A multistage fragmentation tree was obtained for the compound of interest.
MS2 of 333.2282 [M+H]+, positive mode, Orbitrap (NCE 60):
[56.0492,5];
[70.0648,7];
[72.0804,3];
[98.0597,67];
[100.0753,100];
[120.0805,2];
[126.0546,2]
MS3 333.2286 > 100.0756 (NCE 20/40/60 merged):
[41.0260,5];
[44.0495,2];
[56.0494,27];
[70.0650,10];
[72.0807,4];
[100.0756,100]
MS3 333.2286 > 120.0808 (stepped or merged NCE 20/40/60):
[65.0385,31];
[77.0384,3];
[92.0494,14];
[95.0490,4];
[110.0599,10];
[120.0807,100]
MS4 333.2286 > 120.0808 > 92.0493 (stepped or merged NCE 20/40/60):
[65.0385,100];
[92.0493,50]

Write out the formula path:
C18H29N4O2+ -(C13H19N3O)-> C5H10NO+
C18H29N4O2+ -(C10H19N3O2)-> C8H10N+ -(C2H4)-> C6H6N+
Determine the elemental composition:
C18H28N4O2
SMILES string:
Cc1cccc(CCN2CCN(C(=O)CN3CCOCC3)CC2)n1
